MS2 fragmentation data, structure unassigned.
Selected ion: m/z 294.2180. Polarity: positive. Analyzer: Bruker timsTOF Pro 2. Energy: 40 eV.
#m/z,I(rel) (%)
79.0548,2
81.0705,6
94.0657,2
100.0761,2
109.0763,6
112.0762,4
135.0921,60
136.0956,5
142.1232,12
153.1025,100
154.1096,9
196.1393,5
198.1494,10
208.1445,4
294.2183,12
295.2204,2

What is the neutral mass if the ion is [M+H]+? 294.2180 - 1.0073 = 293.2107 Da.
Within 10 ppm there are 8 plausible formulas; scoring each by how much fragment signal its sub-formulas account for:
C9H27N9S -1.0 ppm, 7%
C16H27N3O2 +1.4 ppm, 91%
C13H28FN3O3 -2.5 ppm, 6%
C9H24FN9O +6.6 ppm, 12%
C16H27N3O2 explains the most fragment signal, so it is taken as the formula (+1.4 ppm, 5 rings plus double bonds).
Fragment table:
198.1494 C11H20NO2+, loss of C5H8N2
153.1025 C8H13N2O+, loss of C8H15NO
142.1232 C8H16NO+, loss of C8H12N2O
135.0921 C8H11N2+, loss of C8H17NO2
112.0762 C6H10NO+, loss of C10H18N2O
109.0763 C6H9N2+, loss of C10H19NO2
81.0705 C6H9+, loss of C10H19N3O2
Proposed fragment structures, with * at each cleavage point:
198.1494 *CC1CN(CC2CCCCO2)CCO1
135.0921 *CC(*)Cn1nc(C)cc1C
109.0763 *Cn1nc(C)cc1C
Solution: 2-[(3,5-dimethyl-1H-pyrazol-1-yl)methyl]-4-[(oxan-2-yl)methyl]morpholine (C16H27N3O2), SMILES Cc1cc(C)n(CC2CN(CC3CCCCO3)CCO2)n1.
